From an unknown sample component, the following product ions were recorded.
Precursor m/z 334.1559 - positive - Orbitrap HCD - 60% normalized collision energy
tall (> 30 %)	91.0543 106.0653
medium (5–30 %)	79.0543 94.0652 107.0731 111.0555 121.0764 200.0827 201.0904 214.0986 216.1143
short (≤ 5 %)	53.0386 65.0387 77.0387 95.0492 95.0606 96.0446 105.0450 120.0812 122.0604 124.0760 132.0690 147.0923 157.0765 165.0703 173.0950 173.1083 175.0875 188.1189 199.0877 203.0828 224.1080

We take [M+H]+, so the intact neutral weighs 334.1559 - 1.0073 = 333.1486 Da.
Formula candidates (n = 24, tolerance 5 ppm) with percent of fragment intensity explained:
C17H20FN3O3 -0.7 ppm, 100%
C11H21FN7O2P +2.4 ppm, 100%
C20H19N3O2 +2.7 ppm, 100%
C10H20FN9OS -2.8 ppm, 100%
C10H17F2N9O2 +3.9 ppm, 100%
Result: C20H19N3O2 (+2.7 ppm, RDBE 13). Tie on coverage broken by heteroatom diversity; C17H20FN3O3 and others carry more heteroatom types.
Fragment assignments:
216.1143 C12H14N3O+, loss of C8H6O
214.0986 C12H12N3O+, loss of C8H8O
111.0555 C5H7N2O+, loss of C15H13NO
107.0731 C7H9N+, loss of C13H11N2O2
106.0653 C7H8N+, loss of C13H12N2O2
91.0543 C7H7+, loss of C13H13N3O2; benzyl/tropylium
79.0543 C6H7+, loss of C14H13N3O2
Which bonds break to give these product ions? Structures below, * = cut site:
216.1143 *N(C)c1ccc(Oc2ccc(C)nn2)cc1
214.0986 *N(C)c1ccc(Oc2ccc(C)nn2)cc1
111.0555 *Oc1ccc(C)nn1
107.0731 *c1ccc(N(*)C)cc1
Formula C20H19N3O2 - structure Cc1ccc(Oc2ccc(N(C)C(=O)Cc3ccccc3)cc2)nn1.
